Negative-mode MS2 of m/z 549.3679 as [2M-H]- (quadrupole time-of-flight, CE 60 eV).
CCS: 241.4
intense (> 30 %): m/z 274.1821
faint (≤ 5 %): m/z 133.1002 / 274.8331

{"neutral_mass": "275.1885", "formula": "C17H25NO2", "fragments": "274.1821 C17H24NO2-"}
